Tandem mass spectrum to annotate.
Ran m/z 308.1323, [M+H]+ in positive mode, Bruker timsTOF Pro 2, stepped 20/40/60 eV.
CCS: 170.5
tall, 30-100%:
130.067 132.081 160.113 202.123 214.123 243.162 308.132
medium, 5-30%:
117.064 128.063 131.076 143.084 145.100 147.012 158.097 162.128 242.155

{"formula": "C16H21NO3S", "groups": "amide; benzene ring", "smiles": "CCC1Cc2ccccc2CN1C(=O)CC1CS(=O)(=O)C1"}
